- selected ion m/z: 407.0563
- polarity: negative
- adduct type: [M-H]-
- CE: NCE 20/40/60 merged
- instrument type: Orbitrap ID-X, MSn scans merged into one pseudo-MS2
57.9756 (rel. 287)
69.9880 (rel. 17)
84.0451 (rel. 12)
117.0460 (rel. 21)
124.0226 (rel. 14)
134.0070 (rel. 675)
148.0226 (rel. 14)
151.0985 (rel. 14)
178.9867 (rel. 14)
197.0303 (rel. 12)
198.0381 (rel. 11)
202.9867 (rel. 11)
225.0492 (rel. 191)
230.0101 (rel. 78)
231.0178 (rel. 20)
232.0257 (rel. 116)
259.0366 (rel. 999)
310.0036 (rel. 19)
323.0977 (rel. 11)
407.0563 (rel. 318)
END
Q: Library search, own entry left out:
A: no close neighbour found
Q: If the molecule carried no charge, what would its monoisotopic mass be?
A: 408.0636
Q: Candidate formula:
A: C18H20N2O3S3
Q: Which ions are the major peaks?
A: 232.0257 C12H10NS2-; 230.0101 C12H8NS2-; 134.0070 C7H4NS-
Q: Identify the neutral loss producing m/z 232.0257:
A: C6H9NO3S
Q: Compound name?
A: 5-CYCLOPROPANECARBONYL-N-[2-(METHYLSULFANYL)PHENYL]-4H,5H,6H,7H-THIENO[3,2-C]PYRIDINE-2-SULFONAMIDE
Q: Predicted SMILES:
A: CSc1ccccc1NS(=O)(=O)c1cc2c(s1)CCN(C(=O)C1CC1)C2
